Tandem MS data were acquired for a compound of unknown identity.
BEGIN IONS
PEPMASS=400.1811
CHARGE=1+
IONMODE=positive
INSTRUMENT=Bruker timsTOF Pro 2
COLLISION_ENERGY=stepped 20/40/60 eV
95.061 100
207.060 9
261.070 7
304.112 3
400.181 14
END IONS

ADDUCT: [M+H]+
FORMULA: C20H25N5O2S
SMILES: c1nn(C)cc1CN(CC)C(=O)CCn1cnc2sc3c(c2c1=O)CCCC3
